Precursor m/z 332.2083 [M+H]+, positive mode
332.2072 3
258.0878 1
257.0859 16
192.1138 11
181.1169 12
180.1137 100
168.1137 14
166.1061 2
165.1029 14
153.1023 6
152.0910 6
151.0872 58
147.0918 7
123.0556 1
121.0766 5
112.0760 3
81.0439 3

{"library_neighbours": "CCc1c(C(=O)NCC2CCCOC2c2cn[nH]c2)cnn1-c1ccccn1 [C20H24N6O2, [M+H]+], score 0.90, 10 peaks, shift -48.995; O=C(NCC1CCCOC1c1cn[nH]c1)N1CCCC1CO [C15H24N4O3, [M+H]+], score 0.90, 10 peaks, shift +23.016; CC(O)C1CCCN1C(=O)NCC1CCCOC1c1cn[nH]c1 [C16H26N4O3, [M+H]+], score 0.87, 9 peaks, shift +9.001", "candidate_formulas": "C17H25N5O2 (+0.6 ppm), C17H33NOS2 (+2.0 ppm), C11H27F2N5O4 (-6.3 ppm), C15H24F3N5 (+8.0 ppm); 16 CHNOPSFCl formulas within 10 ppm", "formula": "C17H25N5O2", "fragments": "180.1137 C9H14N3O+, 165.1029 C9H13N2O+, 151.0872 C8H11N2O+", "groups": "amide; pyrazole", "smiles": "CCn1nc(C)c(C(=O)NCC2CCCOC2c2cn[nH]c2)c1C", "instrument": "Bruker timsTOF Pro 2", "collision_energy": "20 eV", "ccs": "183.8"}
